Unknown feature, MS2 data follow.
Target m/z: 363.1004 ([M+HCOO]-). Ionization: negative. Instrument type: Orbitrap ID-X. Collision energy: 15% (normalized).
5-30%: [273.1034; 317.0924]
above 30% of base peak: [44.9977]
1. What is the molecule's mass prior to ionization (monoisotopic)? 318.1016
2. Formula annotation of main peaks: 273.1034 C15H14FN2O2-; 44.9977 CHO2-
3. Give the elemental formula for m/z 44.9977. CHO2-
4. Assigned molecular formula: C16H15FN2O4
5. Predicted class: Organoheterocyclic compounds > Quinolines and derivatives > Quinoline carboxylic acids
6. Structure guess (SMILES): CC1COc2c(C3(N)CC3)c(F)cc3c(=O)c(C(=O)O)cn1c23
7. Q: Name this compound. Pazufloxacin
